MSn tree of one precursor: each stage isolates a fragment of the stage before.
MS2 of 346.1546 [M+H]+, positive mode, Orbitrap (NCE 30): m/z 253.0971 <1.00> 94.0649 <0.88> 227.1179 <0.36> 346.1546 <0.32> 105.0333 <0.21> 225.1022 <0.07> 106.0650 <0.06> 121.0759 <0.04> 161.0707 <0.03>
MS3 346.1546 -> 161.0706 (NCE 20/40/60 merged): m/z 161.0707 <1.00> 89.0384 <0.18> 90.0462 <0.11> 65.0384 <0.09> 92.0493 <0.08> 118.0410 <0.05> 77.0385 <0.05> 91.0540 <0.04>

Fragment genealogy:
C21H20N3O2+ -(C12H11NO)-> C9H9N2O+
FORMULA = C21H19N3O2
SMILES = Cc1cc(NC(=O)Nc2ccccc2)ccc1NC(=O)c1ccccc1
NAME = N-{4-[(anilinocarbonyl)amino]-2-methylphenyl}benzamide
